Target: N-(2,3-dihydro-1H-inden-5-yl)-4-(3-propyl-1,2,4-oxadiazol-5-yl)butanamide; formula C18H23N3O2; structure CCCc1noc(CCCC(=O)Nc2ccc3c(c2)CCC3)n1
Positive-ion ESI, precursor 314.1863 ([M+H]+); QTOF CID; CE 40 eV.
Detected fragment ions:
134.097:100 85.076:86 139.050:66 111.056:51 170.097:30 86.060:25 132.081:24 202.123:17 97.028:15 106.065:15 96.044:11 69.008:11 117.070:10 68.050:10 86.024:10 160.076:8
Collision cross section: 181.8
